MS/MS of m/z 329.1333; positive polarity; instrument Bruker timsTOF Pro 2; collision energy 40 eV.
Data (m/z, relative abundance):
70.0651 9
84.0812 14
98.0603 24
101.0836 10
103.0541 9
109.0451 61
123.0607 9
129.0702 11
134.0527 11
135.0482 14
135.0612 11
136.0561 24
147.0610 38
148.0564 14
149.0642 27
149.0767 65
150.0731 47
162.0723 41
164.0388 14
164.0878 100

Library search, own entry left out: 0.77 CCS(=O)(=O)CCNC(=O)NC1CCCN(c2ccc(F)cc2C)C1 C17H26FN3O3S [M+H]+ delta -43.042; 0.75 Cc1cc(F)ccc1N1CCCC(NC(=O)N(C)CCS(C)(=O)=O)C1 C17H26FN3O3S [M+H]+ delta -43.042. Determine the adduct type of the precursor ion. [M+H]+. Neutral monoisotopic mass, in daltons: 328.1257. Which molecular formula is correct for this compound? C15H21FN2O3S. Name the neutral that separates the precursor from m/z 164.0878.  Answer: C5H11NO3S. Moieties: sulfonamide, benzene ring, morpholine, aryl fluoride. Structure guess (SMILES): CC1CN(S(=O)(=O)N2CCc3ccc(F)cc3C2C)CCO1. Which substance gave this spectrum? 7-fluoro-1-methyl-2-[(2-methylmorpholin-4-yl)sulfonyl]-1,2,3,4-tetrahydroisoquinoline.
